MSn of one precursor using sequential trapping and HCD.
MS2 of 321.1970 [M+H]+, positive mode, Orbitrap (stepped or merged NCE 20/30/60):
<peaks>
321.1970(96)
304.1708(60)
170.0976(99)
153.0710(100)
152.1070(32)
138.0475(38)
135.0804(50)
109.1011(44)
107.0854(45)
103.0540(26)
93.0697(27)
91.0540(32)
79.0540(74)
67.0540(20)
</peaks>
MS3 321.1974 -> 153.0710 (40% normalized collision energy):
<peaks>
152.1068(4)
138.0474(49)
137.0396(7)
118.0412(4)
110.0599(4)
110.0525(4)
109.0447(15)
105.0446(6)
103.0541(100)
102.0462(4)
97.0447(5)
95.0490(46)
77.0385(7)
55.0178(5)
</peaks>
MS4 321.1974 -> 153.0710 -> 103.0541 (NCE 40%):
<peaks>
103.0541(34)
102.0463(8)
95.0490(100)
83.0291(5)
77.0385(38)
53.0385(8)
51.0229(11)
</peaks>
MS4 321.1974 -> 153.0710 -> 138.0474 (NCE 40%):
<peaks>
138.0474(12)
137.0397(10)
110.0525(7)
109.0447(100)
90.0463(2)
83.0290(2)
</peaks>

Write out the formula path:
C18H26FN2O2+ -(C9H16N2O)-> C9H10FO+ -(CH3FO)-> C8H7+
C18H26FN2O2+ -(C9H16N2O)-> C9H10FO+ -(CH3)-> C8H7FO+
Formula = C18H25FN2O2
Smiles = COc1ccc(F)cc1CCNC(=O)C1CC12CCC(N)CC2
